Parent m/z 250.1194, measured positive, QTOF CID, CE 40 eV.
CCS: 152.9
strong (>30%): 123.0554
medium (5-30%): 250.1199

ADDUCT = [M+H-CH3OH]+
FORMULA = C13H19N3O4
PRECURSOR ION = C12H16N3O3+
FRAGMENTS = 123.0554 C6H7N2O+
SMILES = COCC1(C(=O)O)CCCN1C(=O)c1cc(C)n(C)n1
NAME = 1-(1,5-dimethyl-1H-pyrazole-3-carbonyl)-2-(methoxymethyl)pyrrolidine-2-carboxylic acid
